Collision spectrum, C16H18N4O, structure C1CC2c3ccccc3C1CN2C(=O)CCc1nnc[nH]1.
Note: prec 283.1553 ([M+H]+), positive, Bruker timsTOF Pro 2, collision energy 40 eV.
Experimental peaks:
143.0861, int 100
141.0709, int 3
128.0626, int 70
127.0545, int 12
124.0511, int 66
115.0546, int 7
96.0564, int 80
